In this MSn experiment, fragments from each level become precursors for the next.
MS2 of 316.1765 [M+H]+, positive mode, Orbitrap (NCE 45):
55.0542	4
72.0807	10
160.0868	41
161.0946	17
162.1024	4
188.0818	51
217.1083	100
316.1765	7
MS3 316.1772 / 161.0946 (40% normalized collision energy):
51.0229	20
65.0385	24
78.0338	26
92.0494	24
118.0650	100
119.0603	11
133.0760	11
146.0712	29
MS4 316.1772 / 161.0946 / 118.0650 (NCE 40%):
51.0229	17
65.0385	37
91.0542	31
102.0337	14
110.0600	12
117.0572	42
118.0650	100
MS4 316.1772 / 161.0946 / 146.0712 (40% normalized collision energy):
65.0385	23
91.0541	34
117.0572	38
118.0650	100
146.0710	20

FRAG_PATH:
C16H22N5O2+, minus C7H11N2O2 gives C9H11N3+, minus CH3N2 gives C8H8N+
C16H22N5O2+, minus C7H11N2O2 gives C9H11N3+, minus CH3 gives C8H8N3+
formula: C16H21N5O2
smiles: Cc1cc(C(=O)N2CC(=O)NCC2(C)C)c2c(C)nn(C)c2n1
